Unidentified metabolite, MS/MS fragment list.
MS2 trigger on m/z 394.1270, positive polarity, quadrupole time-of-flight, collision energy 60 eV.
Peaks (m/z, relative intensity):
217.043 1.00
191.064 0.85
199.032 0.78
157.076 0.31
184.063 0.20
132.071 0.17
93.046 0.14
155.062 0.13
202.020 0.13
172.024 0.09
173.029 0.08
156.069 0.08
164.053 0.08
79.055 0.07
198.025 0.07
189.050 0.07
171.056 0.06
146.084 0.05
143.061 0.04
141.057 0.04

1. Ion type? [M+H]+
2. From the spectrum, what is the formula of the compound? C18H23N3O3S2
3. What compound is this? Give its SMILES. Cc1cc(-c2ncccc2NC(=O)NC2CCC(S(C)(=O)=O)CC2)cs1
